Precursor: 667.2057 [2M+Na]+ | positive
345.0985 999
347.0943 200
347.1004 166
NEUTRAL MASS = 322.1084
FORMULA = C16H19ClN2O3
RDBE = 8
INSTRUMENT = Bruker timsTOF Pro 2
COLLISION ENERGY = 20 eV
CCS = 247.2
